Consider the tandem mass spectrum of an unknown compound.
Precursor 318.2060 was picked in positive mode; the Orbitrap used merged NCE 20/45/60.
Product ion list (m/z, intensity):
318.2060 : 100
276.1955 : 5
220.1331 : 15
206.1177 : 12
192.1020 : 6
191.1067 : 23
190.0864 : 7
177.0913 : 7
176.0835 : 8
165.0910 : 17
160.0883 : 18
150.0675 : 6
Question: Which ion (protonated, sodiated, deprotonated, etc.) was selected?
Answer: [M+H]+
Question: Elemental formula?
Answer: C19H27NO3
Question: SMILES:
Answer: COc1cc2c(cc1OC)C1CC(=O)C(CC(C)C)CN1CC2
Question: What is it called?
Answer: Tetrabenazine
